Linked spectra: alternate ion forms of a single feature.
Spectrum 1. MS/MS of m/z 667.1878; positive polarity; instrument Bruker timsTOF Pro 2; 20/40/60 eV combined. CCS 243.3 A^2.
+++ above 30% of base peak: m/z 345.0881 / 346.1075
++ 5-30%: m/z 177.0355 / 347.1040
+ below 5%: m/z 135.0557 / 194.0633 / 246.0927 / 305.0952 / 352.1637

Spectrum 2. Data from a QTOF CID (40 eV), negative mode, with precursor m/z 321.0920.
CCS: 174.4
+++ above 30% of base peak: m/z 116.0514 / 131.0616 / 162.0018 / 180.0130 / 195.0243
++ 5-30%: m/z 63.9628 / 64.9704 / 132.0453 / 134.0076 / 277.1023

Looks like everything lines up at 322.0993 from 667.1878 as [2M+Na]+; 322.0993 from 321.0920 as [M-H]- neutral.
Question: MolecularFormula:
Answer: C15H18N2O4S
Question: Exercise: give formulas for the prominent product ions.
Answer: from the [M-H]- precursor, 277.1023 C14H17N2O2S-, 195.0243 C8H7N2O2S-, 180.0130 C8H6NO2S-, 162.0018 C8H4NOS-, 116.0514 C8H6N-
Question: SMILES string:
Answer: Cc1ccc(C#N)cc1S(=O)(=O)N1CCCC1CCC(=O)O
